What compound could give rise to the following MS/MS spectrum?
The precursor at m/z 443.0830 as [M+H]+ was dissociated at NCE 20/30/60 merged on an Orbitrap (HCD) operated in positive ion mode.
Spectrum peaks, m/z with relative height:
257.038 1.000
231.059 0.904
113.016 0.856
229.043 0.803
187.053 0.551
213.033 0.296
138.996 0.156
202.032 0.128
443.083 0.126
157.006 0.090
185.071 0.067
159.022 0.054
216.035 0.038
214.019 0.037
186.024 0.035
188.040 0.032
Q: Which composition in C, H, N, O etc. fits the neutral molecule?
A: C20H18N4O4S2
Q: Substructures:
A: ester, amide, methoxy, aniline nitrogen, benzene ring, pyridine, thiophene
Q: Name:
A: ethyl (2-{[(3-amino-6-methoxythieno[2,3-b]quinolin-2-yl)carbonyl]amino}-1,3-thiazol-4-yl)acetate
Q: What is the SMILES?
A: CCOC(=O)Cc1csc(NC(=O)c2sc3nc4ccc(OC)cc4cc3c2N)n1
